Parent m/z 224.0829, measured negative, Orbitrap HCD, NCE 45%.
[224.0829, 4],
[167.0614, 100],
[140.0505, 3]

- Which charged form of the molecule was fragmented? [M-H]-
- Formula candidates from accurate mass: C13H11N3O (-0.2 ppm), C5H13ClFN7 (-1.4 ppm)
- Composition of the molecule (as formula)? C13H11N3O
- Main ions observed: 167.0614 C11H7N2-
- What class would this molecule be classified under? Pyridoindoles
- functional_groups: amide, benzene ring, pyridine, indole
- Output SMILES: CNC(=O)c1cc2c(cn1)[nH]c1ccccc12
